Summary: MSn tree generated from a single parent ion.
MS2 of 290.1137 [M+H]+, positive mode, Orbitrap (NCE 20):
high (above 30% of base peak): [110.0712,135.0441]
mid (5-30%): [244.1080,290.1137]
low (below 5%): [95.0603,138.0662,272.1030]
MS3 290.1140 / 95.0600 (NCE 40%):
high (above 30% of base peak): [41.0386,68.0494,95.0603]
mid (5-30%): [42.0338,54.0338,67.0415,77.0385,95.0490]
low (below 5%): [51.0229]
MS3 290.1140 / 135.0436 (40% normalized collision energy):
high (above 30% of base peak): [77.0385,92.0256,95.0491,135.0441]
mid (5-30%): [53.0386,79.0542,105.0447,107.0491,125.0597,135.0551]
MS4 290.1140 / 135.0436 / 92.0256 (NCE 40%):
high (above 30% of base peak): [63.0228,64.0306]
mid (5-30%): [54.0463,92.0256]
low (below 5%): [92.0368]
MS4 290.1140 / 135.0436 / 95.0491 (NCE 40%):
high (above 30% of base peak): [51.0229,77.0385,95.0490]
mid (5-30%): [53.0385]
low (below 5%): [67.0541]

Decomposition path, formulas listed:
C14H16N3O4+, minus C9H9NO4 gives C5H7N2+
C14H16N3O4+, minus C6H9N3O2 gives C8H7O2+, minus C2H3O gives C6H4O+
C14H16N3O4+, minus C6H9N3O2 gives C8H7O2+, minus C2O gives C6H7O+
{"formula": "C14H15N3O4", "class": "Carboxylic acids and derivatives / Amino acids, peptides, and analogues", "smiles": "COc1ccc(C(=O)NC(Cc2cnc[nH]2)C(=O)O)cc1"}
